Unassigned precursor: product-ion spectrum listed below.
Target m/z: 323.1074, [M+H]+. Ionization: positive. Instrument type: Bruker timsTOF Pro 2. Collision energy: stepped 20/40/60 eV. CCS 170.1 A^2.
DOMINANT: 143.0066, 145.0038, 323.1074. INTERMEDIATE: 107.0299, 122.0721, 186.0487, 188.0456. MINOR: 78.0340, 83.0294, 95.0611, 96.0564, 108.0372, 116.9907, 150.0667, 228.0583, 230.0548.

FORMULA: C15H16ClFN4O
SMILES: CN(Cc1cc(Cl)ccc1F)C(=O)C1CCc2nncn2C1
